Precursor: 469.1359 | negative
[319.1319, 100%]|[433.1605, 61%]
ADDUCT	[M+Cl]-
CANDIDATE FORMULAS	C23H20F2N6O (-0.4 ppm), C19H32Cl2N4OS (-2.0 ppm), C14H29ClF2N6O3S (-3.1 ppm), C19H28ClF5O3 (+4.1 ppm), C25H29ClF2S (+4.2 ppm); 96 CHNOPSFCl formulas within 5 ppm
FORMULA	C23H20F2N6O
GROUPS	amide, aniline nitrogen, benzene ring, pyrazole, aryl fluoride
SMILES	Cc1nn(-c2ccc(Nc3ccc(NC(=O)c4c(F)cccc4F)cc3)nn2)c(C)c1C
INSTRUMENT	Orbitrap ID-X
COLLISION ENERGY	20% (normalized)
